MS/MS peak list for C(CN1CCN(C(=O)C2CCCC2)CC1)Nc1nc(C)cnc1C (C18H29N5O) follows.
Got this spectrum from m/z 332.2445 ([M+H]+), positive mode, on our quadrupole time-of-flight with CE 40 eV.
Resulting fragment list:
faint (0-5%) at m/z 69.070 [C5H9+].
moderate (5-30%) at m/z 113.108 [C6H13N2+]; 107.061 [C6H7N2+].
intense (30-100%) at m/z 150.103 [C8H12N3+].
